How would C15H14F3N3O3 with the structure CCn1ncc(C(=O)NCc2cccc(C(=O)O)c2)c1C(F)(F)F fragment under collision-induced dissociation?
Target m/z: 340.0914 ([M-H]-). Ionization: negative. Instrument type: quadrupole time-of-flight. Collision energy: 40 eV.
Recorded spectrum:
strong (>30%): 163.049 [C6H6F3N2-] 208.052 [C12H6N3O-] 143.042 [C6H5F2N2-]
medium (5-30%): 123.036 [C6H4FN2-] 169.021 [C7H3F2N2O-] 152.051 93.046 [C5H5N2-] 268.072 [C12H9F3N3O-] 68.996 [CF3-] 248.063 106.004 228.058
